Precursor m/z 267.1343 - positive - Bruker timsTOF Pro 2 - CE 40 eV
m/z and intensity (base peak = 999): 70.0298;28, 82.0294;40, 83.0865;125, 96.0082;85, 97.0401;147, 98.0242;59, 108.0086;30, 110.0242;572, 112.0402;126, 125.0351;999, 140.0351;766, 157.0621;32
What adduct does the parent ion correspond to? [M+H]+
Assigned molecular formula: C13H18N2O4
2D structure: COC(=O)c1ncoc1CNC(=O)CCCC1CC1
